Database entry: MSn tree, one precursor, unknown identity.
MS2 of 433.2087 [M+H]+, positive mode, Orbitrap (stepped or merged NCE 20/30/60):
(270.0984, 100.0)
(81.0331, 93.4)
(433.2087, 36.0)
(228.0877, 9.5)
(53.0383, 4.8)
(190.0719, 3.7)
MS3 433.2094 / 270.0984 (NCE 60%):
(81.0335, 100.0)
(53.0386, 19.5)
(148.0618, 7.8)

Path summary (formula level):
C22H25N8O2+, minus C9H13N3 gives C13H12N5O2+
1. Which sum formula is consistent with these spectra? C22H24N8O2
2. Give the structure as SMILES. O=C(CCc1nnc2ccc(NCc3ccco3)nn12)N1CCN(c2ccccn2)CC1
